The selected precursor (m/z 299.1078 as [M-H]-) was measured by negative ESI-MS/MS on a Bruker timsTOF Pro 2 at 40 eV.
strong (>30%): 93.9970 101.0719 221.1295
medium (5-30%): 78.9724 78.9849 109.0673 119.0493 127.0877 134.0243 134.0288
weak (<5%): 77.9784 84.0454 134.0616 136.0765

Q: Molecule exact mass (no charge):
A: 300.1144
Q: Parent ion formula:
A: C13H19N2O4S-
Q: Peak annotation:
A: 221.1295 C12H17N2O2-, 134.0288 C4H8NO2S-, 127.0877 C6H11N2O-, 119.0493 C8H7O-, 101.0719 C4H9N2O-, 93.9970 CH4NO2S-, 78.9849 CH3O2S-, 78.9724 HNO2S-
Q: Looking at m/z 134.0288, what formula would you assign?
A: C4H8NO2S-
Q: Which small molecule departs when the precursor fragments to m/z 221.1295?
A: CH2O2S
Q: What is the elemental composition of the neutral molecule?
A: C13H20N2O4S
Q: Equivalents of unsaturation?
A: 5
Q: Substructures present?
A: amide; sulfonamide; furan
Q: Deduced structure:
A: CC(C)(NS(C)(=O)=O)C(=O)NC1CCCc2occc21
